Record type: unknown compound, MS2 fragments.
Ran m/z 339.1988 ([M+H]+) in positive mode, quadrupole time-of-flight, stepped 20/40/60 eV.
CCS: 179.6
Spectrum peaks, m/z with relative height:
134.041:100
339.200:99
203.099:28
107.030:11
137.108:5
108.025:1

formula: C20H23FN4
smiles: Cc1nc2c(n1C1CCN(Cc3cc(C#N)ccc3F)C1)CCCC2
